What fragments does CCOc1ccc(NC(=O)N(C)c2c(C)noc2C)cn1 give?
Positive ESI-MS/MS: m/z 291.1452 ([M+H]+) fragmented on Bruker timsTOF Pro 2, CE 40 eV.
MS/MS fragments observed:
    86.060  5%
    119.024  28%
    137.035  100%
    165.066  4%
Ion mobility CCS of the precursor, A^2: 171.8
